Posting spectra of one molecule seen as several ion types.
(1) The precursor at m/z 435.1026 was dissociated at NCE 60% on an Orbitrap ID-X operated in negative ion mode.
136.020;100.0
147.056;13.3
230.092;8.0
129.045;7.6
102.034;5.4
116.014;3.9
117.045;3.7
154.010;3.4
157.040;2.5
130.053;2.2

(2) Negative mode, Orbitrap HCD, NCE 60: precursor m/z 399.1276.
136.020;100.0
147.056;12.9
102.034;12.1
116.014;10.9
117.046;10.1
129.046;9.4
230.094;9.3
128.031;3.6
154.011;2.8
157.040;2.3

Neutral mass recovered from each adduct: 400.1332 from 435.1026 as [M+Cl]-; 400.1349 from 399.1276 as [M-H]-.
- So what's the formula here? C20H18F2N4O3
- Which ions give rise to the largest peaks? from the [M+Cl]- precursor, 230.092 C12H12N3O2-, 147.056 C8H7N2O-, 129.045 C8H5N2-, 116.014 C7H2NO-, 102.034 C7H4N-
- Please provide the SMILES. O=C(Cn1nc(C(=O)N2CCOCC2)c2ccccc21)Nc1ccc(F)cc1F
- Identify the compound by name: N-(2,4-DIFLUOROPHENYL)-2-[3-(MORPHOLINE-4-CARBONYL)-1H-INDAZOL-1-YL]ACETAMIDE
